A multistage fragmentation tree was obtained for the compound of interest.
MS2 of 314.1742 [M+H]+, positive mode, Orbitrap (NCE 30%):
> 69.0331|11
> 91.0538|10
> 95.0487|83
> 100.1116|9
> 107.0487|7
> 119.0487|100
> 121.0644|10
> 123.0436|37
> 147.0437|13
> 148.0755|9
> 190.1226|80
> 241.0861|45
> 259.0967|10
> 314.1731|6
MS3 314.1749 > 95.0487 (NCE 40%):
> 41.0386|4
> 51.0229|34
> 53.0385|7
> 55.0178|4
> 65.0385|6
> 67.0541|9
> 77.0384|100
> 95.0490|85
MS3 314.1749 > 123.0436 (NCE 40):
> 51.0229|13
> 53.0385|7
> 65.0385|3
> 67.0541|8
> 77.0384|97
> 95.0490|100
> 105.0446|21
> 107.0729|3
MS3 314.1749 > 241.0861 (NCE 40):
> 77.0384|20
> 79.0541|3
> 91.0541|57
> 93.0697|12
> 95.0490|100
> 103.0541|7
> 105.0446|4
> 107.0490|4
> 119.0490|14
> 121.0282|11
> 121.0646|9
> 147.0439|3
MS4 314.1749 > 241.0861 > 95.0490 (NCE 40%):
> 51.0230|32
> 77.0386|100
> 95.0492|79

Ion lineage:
C19H24NO3+ -(C13H17NO2)-> C6H7O+
C19H24NO3+ -(C12H17NO)-> C7H7O2+
FORMULA	C19H23NO3
SMILES	c1ccc(OCCCC(=O)Nc2ccc(C)c(C)c2)c(OC)c1
NAME	N-(3,4-dimethylphenyl)-4-(2-methoxyphenoxy)butanamide
